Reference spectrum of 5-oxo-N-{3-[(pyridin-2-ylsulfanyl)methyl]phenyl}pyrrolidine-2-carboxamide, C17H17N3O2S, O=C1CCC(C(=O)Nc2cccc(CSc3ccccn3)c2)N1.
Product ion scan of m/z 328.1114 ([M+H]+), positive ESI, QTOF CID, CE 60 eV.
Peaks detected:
#	mz	Int.	Annotation
1	144.081	100.0	C10H10N+
2	120.080	28.3	C8H10N+
3	91.054	22.9	C7H7+
4	133.075	22.5	C8H9N2+
5	93.057	19.0	C6H7N+
6	132.082	18.1	C9H10N+
7	117.071	15.3
8	127.056	12.4
9	107.073	12.1	C7H9N+
10	143.074	11.4	C10H9N+
11	108.083	10.4
12	106.067	9.8
Ion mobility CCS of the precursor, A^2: 174.5
